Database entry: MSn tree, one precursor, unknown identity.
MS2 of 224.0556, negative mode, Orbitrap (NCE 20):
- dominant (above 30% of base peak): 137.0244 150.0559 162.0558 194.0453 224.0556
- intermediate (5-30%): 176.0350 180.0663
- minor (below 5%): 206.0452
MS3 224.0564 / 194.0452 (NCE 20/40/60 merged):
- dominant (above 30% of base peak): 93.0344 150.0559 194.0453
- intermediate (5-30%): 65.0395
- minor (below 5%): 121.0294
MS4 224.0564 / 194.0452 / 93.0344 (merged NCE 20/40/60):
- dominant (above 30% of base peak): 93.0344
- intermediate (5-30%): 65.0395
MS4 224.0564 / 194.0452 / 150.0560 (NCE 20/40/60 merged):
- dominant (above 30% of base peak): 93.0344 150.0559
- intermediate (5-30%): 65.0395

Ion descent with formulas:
C10H10NO5-, minus CH2O gives C9H8NO4-, minus C3H3NO3 gives C6H5O-
C10H10NO5-, minus CH2O gives C9H8NO4-, minus CO2 gives C8H8NO2-
1. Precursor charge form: [M-H]-
2. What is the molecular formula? C10H11NO5
3. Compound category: Benzenoids > Benzene and substituted derivatives > Benzoic acids and derivatives
4. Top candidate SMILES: O=C(NC(CO)C(=O)O)c1ccccc1O
5. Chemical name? Madurastatin B2
6. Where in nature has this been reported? Actinomadura madurae
